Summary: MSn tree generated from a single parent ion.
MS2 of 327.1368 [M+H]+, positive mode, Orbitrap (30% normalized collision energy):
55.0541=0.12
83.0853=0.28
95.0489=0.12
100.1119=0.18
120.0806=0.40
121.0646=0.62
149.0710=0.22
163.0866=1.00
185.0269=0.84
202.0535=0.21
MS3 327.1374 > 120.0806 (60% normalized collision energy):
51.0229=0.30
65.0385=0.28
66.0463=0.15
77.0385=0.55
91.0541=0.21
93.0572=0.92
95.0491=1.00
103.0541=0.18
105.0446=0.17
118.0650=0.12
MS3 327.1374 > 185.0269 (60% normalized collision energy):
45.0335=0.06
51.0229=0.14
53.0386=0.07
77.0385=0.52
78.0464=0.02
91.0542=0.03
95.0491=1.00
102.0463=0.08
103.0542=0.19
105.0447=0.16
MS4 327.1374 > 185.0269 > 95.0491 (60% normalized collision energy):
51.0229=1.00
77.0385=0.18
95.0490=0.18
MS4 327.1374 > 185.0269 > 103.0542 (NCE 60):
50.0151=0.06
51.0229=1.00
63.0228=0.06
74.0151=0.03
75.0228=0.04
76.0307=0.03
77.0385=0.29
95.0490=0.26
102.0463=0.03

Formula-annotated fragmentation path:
C15H23N2O4S+ -(C7H14N2O)-> C8H9O3S+ -(C2H2O2S)-> C6H7O+
C15H23N2O4S+ -(C7H14N2O)-> C8H9O3S+ -(H2O3S)-> C8H7+
1. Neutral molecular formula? C15H22N2O4S
2. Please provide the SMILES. CC(O)c1ccc(S(=O)(=O)NC(=O)NC2CCCCC2)cc1
3. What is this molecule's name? Hydroxyhexamide
